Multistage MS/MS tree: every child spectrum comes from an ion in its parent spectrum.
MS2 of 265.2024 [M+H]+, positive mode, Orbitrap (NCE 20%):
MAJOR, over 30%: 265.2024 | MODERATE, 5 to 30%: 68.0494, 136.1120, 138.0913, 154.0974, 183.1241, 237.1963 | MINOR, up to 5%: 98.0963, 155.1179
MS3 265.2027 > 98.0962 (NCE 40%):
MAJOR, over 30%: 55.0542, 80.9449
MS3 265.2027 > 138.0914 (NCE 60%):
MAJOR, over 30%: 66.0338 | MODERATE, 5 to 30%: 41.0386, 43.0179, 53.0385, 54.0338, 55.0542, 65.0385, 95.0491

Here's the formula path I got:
C14H25N4O+ -(C8H13N3O)-> C6H12N+
1. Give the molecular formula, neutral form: C14H24N4O
2. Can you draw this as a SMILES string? CC1(Cn2cc(CNC3CCCCC3)nn2)COC1
